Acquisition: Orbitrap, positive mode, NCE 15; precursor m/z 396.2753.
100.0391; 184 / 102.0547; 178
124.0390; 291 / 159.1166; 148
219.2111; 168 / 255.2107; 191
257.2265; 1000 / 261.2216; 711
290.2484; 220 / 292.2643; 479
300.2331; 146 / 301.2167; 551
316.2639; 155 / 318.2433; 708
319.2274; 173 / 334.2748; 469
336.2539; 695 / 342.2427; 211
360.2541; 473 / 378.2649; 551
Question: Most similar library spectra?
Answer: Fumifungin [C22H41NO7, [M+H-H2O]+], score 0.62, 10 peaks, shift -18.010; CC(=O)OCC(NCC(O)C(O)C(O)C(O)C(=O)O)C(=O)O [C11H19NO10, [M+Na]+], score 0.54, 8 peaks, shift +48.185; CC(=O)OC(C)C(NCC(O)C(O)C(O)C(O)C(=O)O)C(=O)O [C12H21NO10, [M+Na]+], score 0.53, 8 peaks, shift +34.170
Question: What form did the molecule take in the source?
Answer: [M+H-2H2O]+
Question: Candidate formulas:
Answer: C23H45NO2S2 (0.0 ppm), C17H38N9O2P (+1.3 ppm), C14H39FN9O3P (-1.4 ppm), C22H41NO7 (+2.0 ppm); 16 CHNOPSFCl formulas within 5 ppm
Question: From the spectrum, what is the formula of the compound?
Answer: C22H41NO7
Question: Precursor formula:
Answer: C22H38NO5+
Question: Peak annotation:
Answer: 378.2649 C22H36NO4+; 360.2541 C22H34NO3+; 336.2539 C20H34NO3+; 334.2748 C21H36NO2+; 261.2216 C18H29O+
Question: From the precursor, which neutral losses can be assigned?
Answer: H2O (water) to 378.2649, H4O2 (two waters) to 360.2541
Question: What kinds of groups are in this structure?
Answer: carboxylic acid, amide, alcohol
Question: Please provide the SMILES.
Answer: CCCCCCC(O)CCCCCCC=CC(O)C(O)C(O)C(NC(C)=O)C(=O)O
Question: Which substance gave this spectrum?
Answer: Sphingofungin D
Question: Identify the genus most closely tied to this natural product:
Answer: Aspergillus
